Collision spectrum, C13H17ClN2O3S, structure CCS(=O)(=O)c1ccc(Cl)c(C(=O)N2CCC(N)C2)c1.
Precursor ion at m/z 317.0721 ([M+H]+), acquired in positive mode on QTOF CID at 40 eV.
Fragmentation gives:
MZ	height
137.987	30.3
174.962	3.1
202.957	77.7
230.989	100.0
CCS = 172.3
